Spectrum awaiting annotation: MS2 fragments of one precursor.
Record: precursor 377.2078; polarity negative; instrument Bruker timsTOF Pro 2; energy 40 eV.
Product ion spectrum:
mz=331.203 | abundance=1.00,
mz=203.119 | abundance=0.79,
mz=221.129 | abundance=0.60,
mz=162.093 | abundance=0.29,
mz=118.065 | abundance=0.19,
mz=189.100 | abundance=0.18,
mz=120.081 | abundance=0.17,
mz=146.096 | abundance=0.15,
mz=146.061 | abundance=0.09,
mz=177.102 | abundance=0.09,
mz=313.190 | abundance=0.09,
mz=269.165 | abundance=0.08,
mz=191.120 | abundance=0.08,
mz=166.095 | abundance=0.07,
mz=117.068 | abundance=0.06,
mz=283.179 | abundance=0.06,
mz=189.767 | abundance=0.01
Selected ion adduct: [M+HCOO]-. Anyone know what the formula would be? C19H28N2O3. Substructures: amide, alcohol, tertiary amine, benzene ring, morpholine. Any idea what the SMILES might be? Cc1ccccc1CNC(=O)CN1CCOCC1C1CCCC1O.
